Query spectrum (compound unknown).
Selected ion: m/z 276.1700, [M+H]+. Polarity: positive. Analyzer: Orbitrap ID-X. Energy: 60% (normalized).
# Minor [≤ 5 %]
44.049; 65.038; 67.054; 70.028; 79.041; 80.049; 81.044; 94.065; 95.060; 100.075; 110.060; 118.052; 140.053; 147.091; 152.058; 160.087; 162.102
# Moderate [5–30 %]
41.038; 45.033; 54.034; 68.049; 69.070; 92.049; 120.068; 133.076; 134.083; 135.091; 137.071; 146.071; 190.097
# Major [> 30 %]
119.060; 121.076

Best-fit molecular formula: C15H21N3O2
Q: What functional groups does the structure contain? amide; morpholine; pyrimidine
Putative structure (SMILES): CCC1(C)COCCN1C(=O)c1ccnc(C2CC2)n1
